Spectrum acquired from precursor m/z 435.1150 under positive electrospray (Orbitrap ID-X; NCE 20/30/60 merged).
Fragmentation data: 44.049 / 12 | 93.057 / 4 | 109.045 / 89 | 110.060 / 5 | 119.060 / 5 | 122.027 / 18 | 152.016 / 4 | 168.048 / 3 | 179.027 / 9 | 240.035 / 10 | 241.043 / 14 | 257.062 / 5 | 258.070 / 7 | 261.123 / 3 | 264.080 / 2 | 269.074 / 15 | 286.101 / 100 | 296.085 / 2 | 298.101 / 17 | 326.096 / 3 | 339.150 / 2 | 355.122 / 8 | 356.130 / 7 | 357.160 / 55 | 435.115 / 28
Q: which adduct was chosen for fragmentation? [M+H]+
Calculate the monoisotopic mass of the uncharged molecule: 434.1082
Precursor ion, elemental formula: C19H23N4O4S2+
Exercise: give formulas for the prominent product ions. 298.101 C16H16N3OS+, 286.101 C15H16N3OS+, 269.074 C15H13N2OS+, 241.043 C13H9N2OS+, 122.027 C3H8NO2S+
What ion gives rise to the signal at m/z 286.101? C15H16N3OS+
Seeing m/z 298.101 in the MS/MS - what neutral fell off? C3H7NO3S
Molecular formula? C19H22N4O4S2
Index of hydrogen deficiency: 11
Groups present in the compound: amide, sulfonamide, benzene ring, pyridine, thiazole
Enter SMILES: CCOc1cccc2sc(N(Cc3ccccn3)C(=O)CN(C)S(C)(=O)=O)nc12
